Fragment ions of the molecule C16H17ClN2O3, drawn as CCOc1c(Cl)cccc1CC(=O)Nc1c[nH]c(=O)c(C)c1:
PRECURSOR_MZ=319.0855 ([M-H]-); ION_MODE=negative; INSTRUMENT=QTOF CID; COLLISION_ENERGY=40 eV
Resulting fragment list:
ABUNDANT [above 30% of base peak]: 140.0029; 149.0355 | LESS ABUNDANT [5-30%]: 166.9898 | LOW ABUNDANCE [below 5%]: 121.0402; 273.0446
